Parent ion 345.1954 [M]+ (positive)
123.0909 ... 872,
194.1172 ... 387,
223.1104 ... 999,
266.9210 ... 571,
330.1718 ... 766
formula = C21H23N5
fragments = 330.1718 C20H20N5+, 223.1104 C14H13N3+
neutral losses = CH3 (a methyl radical) to 330.1718
smiles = Cc1cccn2cc(-c3ccc(NC(C)c4cc(C)n(C)n4)cc3)nc12
instrument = Orbitrap ID-X
collision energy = 20% (normalized)
